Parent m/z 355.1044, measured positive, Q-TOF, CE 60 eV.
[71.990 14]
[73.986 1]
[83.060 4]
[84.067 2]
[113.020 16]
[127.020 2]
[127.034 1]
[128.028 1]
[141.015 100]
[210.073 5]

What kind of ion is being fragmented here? [M+H]+. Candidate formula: C15H16F2N4O2S. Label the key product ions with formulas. 210.073 C11H10F2NO+, 141.015 C7H3F2O+, 113.020 C6H3F2+. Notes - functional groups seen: amide; methoxy; benzene ring; piperazine; aryl fluoride. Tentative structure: COCc1nsc(N2CCN(C(=O)c3c(F)cccc3F)CC2)n1. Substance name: 1-(2,6-difluorobenzoyl)-4-[3-(methoxymethyl)-1,2,4-thiadiazol-5-yl]piperazine.
